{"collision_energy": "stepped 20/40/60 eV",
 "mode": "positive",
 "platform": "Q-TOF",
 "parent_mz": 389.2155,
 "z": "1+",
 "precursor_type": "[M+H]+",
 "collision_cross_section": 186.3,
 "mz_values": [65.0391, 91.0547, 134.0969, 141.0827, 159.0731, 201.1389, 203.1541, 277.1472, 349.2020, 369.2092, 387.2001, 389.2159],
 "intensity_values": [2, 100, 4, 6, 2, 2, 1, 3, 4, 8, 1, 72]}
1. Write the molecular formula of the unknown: C21H26F2N4O
2. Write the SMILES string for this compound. Cc1nn(C(F)F)c(C)c1CC(=O)N1CC2CN(Cc3ccccc3)CC2C1
